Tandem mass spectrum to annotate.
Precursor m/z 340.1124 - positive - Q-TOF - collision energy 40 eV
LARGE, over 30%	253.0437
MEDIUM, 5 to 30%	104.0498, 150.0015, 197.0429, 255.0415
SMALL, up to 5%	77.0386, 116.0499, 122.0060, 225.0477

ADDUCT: [M+H]+
FORMULA: C18H17N3O2S
SMILES: O=C(c1cn(-c2ccccc2)nc1-c1cccs1)N1CCOCC1
